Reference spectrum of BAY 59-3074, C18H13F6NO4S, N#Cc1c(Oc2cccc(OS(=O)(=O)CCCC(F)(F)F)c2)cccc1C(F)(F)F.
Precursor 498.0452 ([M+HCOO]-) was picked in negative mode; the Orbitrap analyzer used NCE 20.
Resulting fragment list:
ProductMz	relative abundance %	annotation
172.9888	2	C4H4F3O2S-
190.9991	100	C4H6F3O3S-
278.0421	96
452.0374	5
